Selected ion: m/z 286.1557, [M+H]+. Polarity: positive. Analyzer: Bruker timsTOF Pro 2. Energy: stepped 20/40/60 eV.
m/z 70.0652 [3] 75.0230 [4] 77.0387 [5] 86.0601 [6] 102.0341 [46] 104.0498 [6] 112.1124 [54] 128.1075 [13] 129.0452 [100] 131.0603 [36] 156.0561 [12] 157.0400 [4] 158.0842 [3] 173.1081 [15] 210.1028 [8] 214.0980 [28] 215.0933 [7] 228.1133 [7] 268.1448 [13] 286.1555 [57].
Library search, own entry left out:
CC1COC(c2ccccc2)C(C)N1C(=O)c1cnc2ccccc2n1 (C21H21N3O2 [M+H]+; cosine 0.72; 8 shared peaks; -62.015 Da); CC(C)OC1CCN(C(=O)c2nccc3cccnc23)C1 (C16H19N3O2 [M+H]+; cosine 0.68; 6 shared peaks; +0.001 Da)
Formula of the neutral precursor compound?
C16H19N3O2
Precursor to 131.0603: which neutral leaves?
C8H13NO2
Peaks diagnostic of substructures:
77.0387 = phenyl
Functional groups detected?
amide, benzene ring, morpholine
Known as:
2-[(5S)-2,2,5-trimethylmorpholine-4-carbonyl]quinoxaline
In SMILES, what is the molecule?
CC1COC(C)(C)CN1C(=O)c1cnc2ccccc2n1
